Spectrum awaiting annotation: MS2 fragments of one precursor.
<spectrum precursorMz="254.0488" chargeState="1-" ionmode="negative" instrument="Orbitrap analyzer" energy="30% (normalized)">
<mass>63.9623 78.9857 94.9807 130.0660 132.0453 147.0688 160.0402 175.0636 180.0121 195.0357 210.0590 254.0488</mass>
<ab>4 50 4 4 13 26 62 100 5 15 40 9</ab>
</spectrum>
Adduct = [M-H]-
Formula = C11H13NO4S
Smiles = CC1Cc2cc(C(=O)O)ccc2N1S(C)(=O)=O
